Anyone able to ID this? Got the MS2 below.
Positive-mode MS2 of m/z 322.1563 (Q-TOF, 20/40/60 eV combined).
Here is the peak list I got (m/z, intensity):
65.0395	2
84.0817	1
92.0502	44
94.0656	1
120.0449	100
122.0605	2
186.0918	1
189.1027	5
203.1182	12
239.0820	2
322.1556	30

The [M+H]+ assignment implies a neutral mass of 322.1563 - 1.0073 = 321.1490 Da.
Accurate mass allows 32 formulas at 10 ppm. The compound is C19H19N3O2 (+4.0 ppm, 12 rings plus double bonds).
Assign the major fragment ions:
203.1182 C12H15N2O+, loss of C7H5NO
189.1027 C11H13N2O+, loss of C8H7NO
120.0449 C7H6NO+, loss of C12H14N2O
92.0502 C6H6N+, loss of C13H14N2O2
Substructure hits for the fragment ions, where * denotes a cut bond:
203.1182 *C1CCCCN1C(=O)c1ccc(C)nc1
120.0449 *C(=O)c1ccc(C)nc1
92.0502 *c1ccc(C)nc1
Final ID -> Cc1ccc(C(=O)N2CCCCC2c2nc3ccccc3o2)cn1 | C19H19N3O2
